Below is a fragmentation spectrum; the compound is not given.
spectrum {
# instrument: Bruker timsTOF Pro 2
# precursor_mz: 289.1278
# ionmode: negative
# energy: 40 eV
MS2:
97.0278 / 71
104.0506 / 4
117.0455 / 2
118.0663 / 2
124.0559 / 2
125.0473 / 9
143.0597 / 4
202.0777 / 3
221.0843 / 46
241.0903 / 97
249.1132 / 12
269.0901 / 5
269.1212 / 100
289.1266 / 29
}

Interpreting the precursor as [M-H]- gives M = 289.1278 + 1.0073, i.e. 290.1351 Da.
10 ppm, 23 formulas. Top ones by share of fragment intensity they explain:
C12H17F3N4O -1.3 ppm, 80%
C15H16F2N4 +2.7 ppm, 59%
C9H18F4N4O2 -5.2 ppm, 58%
Evidence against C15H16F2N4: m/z 97.0278 is matched only by C3H4F3- from C12H17F3N4O.
Formula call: C12H17F3N4O | -1.3 ppm | RDBE 5
Interpretation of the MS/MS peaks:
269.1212 C12H15F2N4O-, loss of hydrogen fluoride (FH)
249.1132 C12H14FN4O-, loss of F2H2
241.0903 C10H11F2N4O-, loss of C2H5F
221.0843 C10H10FN4O-, loss of C2H6F2
125.0473 C4H5N4O-, loss of C8H11F3
97.0278 C3H4F3-, loss of C9H12N4O
We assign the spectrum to 5-{[9-(trifluoromethyl)-6-azaspiro[3.5]nonan-6-yl]methyl}-2,3-dihydro-1H-1,2,4-triazol-3-one, formula C12H17F3N4O, SMILES FC(F)(F)C1CCN(Cc2nc(=O)[nH][nH]2)CC12CCC2.
The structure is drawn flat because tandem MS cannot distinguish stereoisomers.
